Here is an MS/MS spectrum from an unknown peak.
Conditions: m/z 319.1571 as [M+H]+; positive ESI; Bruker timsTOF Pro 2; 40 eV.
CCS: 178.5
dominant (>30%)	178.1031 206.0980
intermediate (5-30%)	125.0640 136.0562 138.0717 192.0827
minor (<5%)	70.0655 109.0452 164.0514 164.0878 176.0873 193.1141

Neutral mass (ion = [M+H]+): 319.1571 - 1.0073 = 318.1498 Da.
Of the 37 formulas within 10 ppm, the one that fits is C16H19FN4O2 (+1.9 ppm, RDBE 9).
Breaking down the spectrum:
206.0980 C12H13FNO+, loss of C4H7N3O
192.0827 C11H11FNO+, loss of C5H9N3O
178.1031 C11H13FN+, loss of C5H7N3O2
176.0873 C11H11FN+, loss of C5H9N3O2
138.0717 C8H9FN+, loss of C8H11N3O2
136.0562 C8H7FN+, loss of C8H13N3O2
125.0640 C7H8FN+, loss of C9H12N3O2
All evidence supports C16H19FN4O2 with the connectivity Cc1ccc(F)c(N2CCCC(n3cc(CCO)nn3)C2=O)c1.
